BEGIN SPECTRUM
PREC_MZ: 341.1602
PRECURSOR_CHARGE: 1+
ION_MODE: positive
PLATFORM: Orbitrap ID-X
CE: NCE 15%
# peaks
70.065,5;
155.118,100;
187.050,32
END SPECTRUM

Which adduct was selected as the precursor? [M+H]+. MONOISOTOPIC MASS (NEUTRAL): 340.1535. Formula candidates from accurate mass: C13H21ClN8O (+0.7 ppm), C14H25FO8 (-1.2 ppm), C18H20N4O3 (-1.8 ppm), C17H24O7 (+2.1 ppm); 27 CHNOPSFCl formulas within 5 ppm. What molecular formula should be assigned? C18H20N4O3. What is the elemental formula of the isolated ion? C18H21N4O3+. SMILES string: O=C(NC1CC1)C1CCCN1C(=O)Cn1c(=O)cnc2ccccc21.
